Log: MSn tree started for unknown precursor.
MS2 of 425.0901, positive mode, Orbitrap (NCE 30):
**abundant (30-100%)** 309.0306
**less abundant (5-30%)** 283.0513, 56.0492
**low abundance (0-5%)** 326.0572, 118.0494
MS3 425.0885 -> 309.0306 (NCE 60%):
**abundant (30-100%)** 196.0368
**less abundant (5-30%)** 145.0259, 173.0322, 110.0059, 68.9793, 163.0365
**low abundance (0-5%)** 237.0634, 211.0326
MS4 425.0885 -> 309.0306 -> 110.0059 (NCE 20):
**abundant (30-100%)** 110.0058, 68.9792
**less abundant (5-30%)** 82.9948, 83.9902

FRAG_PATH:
C18H16F3N4O3S+ -(C4H8N2O2)-> C14H8F3N2OS+
adduct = [M+H]+
formula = C18H15F3N4O3S
smiles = C(=O)(NCC1CNC(=O)O1)c1cc2c(C)nn(-c3cccc(C(F)(F)F)c3)c2s1
